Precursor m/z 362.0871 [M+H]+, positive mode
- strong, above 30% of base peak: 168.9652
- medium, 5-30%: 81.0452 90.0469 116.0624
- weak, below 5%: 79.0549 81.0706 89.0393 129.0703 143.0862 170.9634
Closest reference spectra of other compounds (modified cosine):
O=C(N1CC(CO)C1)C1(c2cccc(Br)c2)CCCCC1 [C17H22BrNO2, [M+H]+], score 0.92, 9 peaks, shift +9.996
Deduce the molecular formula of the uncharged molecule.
C17H20BrN3O
Which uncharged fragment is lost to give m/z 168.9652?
C10H15N3O
Rings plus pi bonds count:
9
2D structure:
O=C(NCc1ncc[nH]1)C1(c2cccc(Br)c2)CCCCC1
Which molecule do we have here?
1-(3-bromophenyl)-N-[(1H-imidazol-2-yl)methyl]cyclohexane-1-carboxamide
MS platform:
Bruker timsTOF Pro 2
CE:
60 eV
CCS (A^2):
180.7
